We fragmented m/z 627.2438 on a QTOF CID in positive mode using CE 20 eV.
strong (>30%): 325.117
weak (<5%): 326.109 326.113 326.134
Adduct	[2M+Na]+
Formula	C16H18N2O4
Fragments	325.117 C16H18N2NaO4+
